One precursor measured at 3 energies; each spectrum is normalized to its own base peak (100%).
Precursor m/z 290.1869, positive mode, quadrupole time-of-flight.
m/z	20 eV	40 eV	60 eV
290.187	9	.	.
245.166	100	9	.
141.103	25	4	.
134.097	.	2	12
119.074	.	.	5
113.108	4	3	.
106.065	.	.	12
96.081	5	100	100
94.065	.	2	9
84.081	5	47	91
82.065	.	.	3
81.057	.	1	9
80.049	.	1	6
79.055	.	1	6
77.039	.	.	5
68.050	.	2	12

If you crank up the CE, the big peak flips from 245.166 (C15H21N2O+) to 96.081 (C6H10N+).
1. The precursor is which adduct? [M+H]+
2. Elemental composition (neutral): C16H23N3O2
3. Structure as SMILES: CCc1ccc(NC(=O)CN2CCCCC2C(N)=O)cc1
